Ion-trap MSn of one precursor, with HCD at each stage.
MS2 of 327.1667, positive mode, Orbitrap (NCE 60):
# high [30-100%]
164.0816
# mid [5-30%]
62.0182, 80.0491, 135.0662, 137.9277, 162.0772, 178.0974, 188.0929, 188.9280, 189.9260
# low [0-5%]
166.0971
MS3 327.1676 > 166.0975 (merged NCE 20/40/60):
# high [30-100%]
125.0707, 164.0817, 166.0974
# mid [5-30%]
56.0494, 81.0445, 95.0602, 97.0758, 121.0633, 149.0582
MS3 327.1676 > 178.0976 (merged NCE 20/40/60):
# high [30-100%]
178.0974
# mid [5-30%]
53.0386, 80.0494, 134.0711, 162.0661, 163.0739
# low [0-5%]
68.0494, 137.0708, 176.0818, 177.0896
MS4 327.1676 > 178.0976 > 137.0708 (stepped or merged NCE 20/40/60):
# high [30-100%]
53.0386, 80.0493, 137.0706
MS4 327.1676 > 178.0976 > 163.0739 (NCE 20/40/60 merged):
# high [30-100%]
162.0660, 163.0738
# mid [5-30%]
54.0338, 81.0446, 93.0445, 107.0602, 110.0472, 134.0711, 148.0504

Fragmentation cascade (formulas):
C15H19N8O+ -(C7H7N5)-> C8H12N3O+
C15H19N8O+ -(C6H7N5)-> C9H12N3O+ -(C2H3N)-> C7H9N2O+
C15H19N8O+ -(C6H7N5)-> C9H12N3O+ -(CH3)-> C8H9N3O+
Which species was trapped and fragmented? [M+H]+. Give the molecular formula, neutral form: C15H18N8O. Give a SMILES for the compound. Cc1nnc2ccc(N3CC(N(C)c4nccn(C)c4=O)C3)nn12.
